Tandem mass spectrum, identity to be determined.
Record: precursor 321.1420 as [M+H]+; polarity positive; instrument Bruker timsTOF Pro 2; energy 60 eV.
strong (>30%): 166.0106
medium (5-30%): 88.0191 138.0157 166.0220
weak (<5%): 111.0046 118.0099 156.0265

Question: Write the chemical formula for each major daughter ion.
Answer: 166.0220 C9H4F2O+, 166.0106 C8H2F2NO+, 138.0157 C7H2F2N+, 111.0046 C6HF2+
Question: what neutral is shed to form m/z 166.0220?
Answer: C8H15N2O
Question: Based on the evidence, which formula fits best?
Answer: C17H18F2N2O2
Question: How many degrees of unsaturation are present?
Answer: 9
Question: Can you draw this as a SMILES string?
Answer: N#Cc1cc(F)c(C(=O)N2CCC(OC3CCC3)CC2)c(F)c1
